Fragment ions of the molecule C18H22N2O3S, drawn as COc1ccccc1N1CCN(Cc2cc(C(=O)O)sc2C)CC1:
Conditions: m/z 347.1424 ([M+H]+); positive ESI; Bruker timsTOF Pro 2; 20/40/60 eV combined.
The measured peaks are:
strong (>30%): 150.0917 155.0163 347.1432
medium (5-30%): 109.0112 127.0216 134.0604 135.0684 137.0061 191.1183 192.1258
weak (<5%): 77.0393 111.0268
CCS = 188.3
